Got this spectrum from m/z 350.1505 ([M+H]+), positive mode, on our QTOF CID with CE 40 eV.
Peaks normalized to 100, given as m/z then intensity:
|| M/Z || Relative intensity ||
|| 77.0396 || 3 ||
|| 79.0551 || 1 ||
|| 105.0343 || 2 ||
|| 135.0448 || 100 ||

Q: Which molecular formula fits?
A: C20H19N3O3
Q: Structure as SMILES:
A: CC(C(=O)N(Cc1ccc2c(c1)OCO2)c1ccccc1)n1cccn1
